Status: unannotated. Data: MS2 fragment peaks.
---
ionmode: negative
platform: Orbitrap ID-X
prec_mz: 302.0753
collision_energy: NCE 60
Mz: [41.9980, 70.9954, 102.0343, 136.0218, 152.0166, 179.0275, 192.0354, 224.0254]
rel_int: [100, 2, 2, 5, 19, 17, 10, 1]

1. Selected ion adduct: [M-H]-
2. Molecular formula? C15H14FN3OS
3. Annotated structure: Cc1sc2nc(CNc3ccc(F)cc3)[nH]c(=O)c2c1C
